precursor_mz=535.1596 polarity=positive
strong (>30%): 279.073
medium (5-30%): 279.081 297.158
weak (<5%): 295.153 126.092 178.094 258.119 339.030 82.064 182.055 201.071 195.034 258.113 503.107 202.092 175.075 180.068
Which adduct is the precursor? [2M+Na]+
What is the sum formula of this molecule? C14H12N2O3
What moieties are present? ester; benzene ring; imidazole; alkyne
What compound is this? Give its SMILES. C#CCOC(=O)c1ccc(-n2c(C)c[nH]c2=O)cc1
MS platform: Bruker timsTOF Pro 2
Collision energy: stepped 20/40/60 eV
Collision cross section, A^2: 226.0
